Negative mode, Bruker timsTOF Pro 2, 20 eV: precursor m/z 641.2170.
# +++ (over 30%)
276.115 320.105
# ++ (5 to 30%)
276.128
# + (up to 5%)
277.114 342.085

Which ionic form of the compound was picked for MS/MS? [2M-H]-. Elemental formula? C18H15N3O3. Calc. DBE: 13. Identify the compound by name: 2-{3-[4-(1H-imidazol-1-yl)benzamido]phenyl}acetic acid. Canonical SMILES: O=C(O)Cc1cccc(NC(=O)c2ccc(-n3ccnc3)cc2)c1.
